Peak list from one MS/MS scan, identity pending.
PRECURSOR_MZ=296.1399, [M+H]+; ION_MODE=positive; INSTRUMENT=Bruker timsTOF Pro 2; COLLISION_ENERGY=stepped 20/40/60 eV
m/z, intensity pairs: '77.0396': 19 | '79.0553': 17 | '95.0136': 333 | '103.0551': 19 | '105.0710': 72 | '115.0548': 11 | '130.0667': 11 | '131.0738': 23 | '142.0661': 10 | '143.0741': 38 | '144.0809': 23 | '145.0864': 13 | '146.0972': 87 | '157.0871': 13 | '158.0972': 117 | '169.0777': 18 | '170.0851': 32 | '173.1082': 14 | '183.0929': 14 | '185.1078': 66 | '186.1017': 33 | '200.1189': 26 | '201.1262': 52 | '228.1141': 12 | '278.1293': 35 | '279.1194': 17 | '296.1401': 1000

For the [M+H]+ case the neutral comes to 296.1399 - 1.0073 = 295.1326 Da.
Tolerance 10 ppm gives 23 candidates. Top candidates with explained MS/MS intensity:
C8H19FN7O2P +1.5 ppm, 97%
C17H17N3O2 +1.9 ppm, 98%
C14H18FN3O3 -2.0 ppm, 96%
Fragment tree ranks C17H17N3O2 first (+1.9 ppm, RDBE 11).
Product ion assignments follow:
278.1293 C17H16N3O+, loss of water (H2O)
186.1017 C11H12N3+, loss of C6H6O2
185.1078 C12H13N2+, loss of C5H5NO2
170.0851 C11H10N2+, loss of C6H8NO2
105.0710 C8H9+, loss of C9H9N3O2
95.0136 C5H3O2+, loss of C12H15N3
Possible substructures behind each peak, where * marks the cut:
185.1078 *c1cnn(-c2cc(C)ccc2C)c1C
105.0710 *c1cc(C)ccc1C
95.0136 *C(=O)c1ccco1
Record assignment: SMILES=Cc1ccc(C)c(-n2ncc(NC(=O)c3ccco3)c2C)c1; formula=C17H17N3O2
